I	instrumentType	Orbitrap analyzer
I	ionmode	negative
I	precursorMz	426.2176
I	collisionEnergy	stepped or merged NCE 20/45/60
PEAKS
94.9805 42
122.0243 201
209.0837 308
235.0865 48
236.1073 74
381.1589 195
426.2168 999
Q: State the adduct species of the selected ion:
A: [M-H]-
Q: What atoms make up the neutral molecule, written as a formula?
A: C27H29N3O2
Q: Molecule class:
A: Benzenoids > Benzene and substituted derivatives > Anilides
Q: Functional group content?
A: amide; tertiary amine; benzene ring
Q: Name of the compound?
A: Mozavaptan
Q: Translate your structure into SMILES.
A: Cc1ccccc1C(=O)Nc1ccc(C(=O)N2CCCC(N(C)C)c3ccccc32)cc1
